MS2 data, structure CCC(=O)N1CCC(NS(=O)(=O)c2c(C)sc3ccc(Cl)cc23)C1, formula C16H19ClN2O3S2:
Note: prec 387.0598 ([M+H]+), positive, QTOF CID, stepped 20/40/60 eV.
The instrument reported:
387.0606 | 100; 331.0349 | 73; 244.9500 | 36; 228.9548 | 6; 205.0649 | 7; 196.9833 | 74; 180.9883 | 66; 168.9878 | 6; 167.9801 | 3; 149.0389 | 11; 146.0194 | 8; 145.0113 | 6; 142.9724 | 4; 134.0196 | 13; 133.0115 | 3; 125.0160 | 4
Collision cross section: 183.7
